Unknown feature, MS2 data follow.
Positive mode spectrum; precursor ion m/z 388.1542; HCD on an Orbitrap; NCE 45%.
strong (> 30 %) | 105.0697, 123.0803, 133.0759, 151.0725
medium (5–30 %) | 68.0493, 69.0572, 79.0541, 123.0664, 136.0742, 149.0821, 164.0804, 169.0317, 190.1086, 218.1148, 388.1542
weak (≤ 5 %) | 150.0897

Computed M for [M+H]+: 388.1542 - 1.0073 = 387.1469
Of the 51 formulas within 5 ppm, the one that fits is C17H21N7O2S (-2.1 ppm, RDBE 11).
Formulas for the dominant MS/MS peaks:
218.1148 C9H12N7+, loss of C8H10O2S
190.1086 C9H12N5+, loss of C8H10N2O2S
169.0317 C8H9O2S+, loss of C9H13N7
164.0804 C6H8N6+, loss of C11H14NO2S
151.0725 C5H7N6+, loss of C12H15NO2S
105.0697 C8H9+, loss of C9H13N7O2S
69.0572 C4H7N+, loss of C13H15N6O2S
68.0493 C4H6N+, loss of C13H16N6O2S
Rough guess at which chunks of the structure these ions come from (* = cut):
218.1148 *N1CCN(c2ncnc3c2nnn3C)CC1
169.0317 *S(=O)(=O)c1ccc(C)cc1C
151.0725 *N(*)c1ncnc2c1nnn2C
105.0697 *c1ccc(C)cc1C
It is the C17H21N7O2S compound drawn as Cc1ccc(S(=O)(=O)N2CCN(c3ncnc4c3nnn4C)CC2)c(C)c1.
